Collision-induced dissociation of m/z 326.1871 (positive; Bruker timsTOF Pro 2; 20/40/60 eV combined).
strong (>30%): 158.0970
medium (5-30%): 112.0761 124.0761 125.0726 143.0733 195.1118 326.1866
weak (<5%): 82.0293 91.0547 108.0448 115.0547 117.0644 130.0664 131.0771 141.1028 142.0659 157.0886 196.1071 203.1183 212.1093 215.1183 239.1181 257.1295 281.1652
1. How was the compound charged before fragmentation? [M+H]+
2. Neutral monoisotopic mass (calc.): 325.1790
3. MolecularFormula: C19H23N3O2
4. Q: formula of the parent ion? C19H24N3O2+
5. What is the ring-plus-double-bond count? 10
6. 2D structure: CCCc1ncc(CNC(=O)C(C)c2cn(C)c3ccccc23)o1
